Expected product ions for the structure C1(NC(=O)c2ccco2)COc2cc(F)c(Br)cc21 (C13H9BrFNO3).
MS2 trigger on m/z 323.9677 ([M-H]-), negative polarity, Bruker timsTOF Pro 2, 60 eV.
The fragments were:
strong (>30%): 78.920
medium (5-30%): 113.998 188.935 212.936 213.931
weak (<5%): 135.012
CCS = 162.2
